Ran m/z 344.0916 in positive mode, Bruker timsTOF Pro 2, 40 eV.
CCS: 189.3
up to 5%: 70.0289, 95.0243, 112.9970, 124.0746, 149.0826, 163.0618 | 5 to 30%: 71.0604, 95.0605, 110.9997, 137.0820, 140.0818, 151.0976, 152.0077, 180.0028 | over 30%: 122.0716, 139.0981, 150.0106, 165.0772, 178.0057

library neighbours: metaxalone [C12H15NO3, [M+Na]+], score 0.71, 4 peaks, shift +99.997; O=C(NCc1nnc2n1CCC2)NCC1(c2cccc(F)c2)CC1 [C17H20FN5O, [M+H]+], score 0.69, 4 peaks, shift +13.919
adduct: [M+H]+
candidate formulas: C16H14ClN5O2 (+2.1 ppm), C11H14ClF4N5O (+5.9 ppm), C13H24Cl2NO3P (-8.1 ppm), C17H17N3OS2 (+8.8 ppm), C9H19ClN5O5P (+9.0 ppm); 88 CHNOPSFCl formulas within 10 ppm
formula: C16H14ClN5O2
fragments: 178.0057 C9H5ClNO+, 165.0772 C7H9N4O+, 139.0981 C6H11N4+
smiles: CN(C)c1nccc(NC(=O)c2cc(-c3cccc(Cl)c3)no2)n1
